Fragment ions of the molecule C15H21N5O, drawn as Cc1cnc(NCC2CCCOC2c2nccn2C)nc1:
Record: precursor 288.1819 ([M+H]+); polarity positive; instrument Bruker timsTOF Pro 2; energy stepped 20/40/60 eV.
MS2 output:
HIGH, >30%: 122.074	167.119 [C9H15N2O+]
MID, 5-30%: 93.045 [C5H5N2+]	95.061 [C5H7N2+]	107.061 [C6H7N2+]	121.076 [C7H9N2+]	149.108 [C9H13N2+]	288.182 [C15H22N5O+]
LOW, <5%: 120.069 [C7H8N2+]	123.082	133.076 [C8H9N2+]	179.118 [C10H15N2O+]
